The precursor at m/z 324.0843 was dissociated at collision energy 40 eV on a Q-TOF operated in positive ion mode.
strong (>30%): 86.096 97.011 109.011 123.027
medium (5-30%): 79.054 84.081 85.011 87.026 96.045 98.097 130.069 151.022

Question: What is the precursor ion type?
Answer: [M+H]+
Question: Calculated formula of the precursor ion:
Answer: C14H18N3O2S2+
Question: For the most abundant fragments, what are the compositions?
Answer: 130.069 C6H12NS+, 97.011 C5H5S+, 96.045 C5H6NO+, 86.096 C5H12N+, 84.081 C5H10N+
Question: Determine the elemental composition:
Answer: C14H17N3O2S2
Question: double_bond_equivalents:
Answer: 8
Question: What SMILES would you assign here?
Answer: CCN(C(=O)CSc1nnc(Cc2cccs2)o1)C1CC1
